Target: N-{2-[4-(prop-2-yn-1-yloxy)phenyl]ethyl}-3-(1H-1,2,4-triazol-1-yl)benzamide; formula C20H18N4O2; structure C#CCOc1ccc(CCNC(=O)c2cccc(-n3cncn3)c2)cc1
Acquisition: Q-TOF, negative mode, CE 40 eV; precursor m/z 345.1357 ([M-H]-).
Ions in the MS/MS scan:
# BIG PEAKS
68.026 [C2H2N3-], 106.043, 172.052
# MID-SIZE PEAKS
116.040, 117.046, 144.057 [C8H6N3-], 145.066 [C10H9O-], 187.061 [C9H7N4O-], 318.124
# SMALL PEAKS
117.053, 130.053, 144.075, 145.071, 160.049
